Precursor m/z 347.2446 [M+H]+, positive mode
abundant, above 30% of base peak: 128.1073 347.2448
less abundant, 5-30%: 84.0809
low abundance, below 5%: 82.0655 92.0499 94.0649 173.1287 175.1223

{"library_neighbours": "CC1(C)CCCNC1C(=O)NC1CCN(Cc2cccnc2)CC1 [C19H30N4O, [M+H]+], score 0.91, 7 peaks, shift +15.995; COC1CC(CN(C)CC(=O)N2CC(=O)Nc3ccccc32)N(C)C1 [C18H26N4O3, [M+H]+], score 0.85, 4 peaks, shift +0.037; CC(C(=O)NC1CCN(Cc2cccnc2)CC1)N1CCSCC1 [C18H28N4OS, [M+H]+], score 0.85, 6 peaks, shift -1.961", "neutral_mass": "346.2369", "candidate_formulas": "C19H30N4O2 (+1.3 ppm), C17H35N2O3P (-3.5 ppm), C18H35ClN2O2 (-4.0 ppm), C14H30F4N4O (+5.1 ppm), C16H34N4O2S (-8.4 ppm); 17 CHNOPSFCl formulas within 10 ppm", "formula": "C19H30N4O2", "fragments": "173.1287 C8H17N2O2+; 128.1073 C7H14NO+; 84.0809 C5H10N+", "groups": "amide, tertiary amine, pyridine, piperidine, morpholine", "name": "2-methyl-2-(morpholin-4-yl)-N-{1-[(pyridin-3-yl)methyl]piperidin-4-yl}propanamide", "smiles": "CC(C)(C(=O)NC1CCN(Cc2cccnc2)CC1)N1CCOCC1", "instrument": "Bruker timsTOF Pro 2", "collision_energy": "20/40/60 eV combined", "ccs": "185.7"}
